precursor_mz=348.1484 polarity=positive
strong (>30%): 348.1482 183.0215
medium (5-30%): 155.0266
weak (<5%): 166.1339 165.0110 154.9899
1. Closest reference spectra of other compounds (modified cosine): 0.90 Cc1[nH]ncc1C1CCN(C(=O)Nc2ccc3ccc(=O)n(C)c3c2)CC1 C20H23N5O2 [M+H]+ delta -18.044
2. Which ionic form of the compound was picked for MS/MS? [M+H]+
3. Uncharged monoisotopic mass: 347.1401
4. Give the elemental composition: C18H22ClN3O2
5. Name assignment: 1-(4-chloro-2-ethoxybenzoyl)-4-(1-methyl-1H-pyrazol-4-yl)piperidine
6. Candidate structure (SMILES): C1(c2cnn(C)c2)CCN(C(=O)c2ccc(Cl)cc2OCC)CC1
7. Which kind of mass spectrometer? Bruker timsTOF Pro 2
8. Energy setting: 20 eV
9. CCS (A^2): 186.4
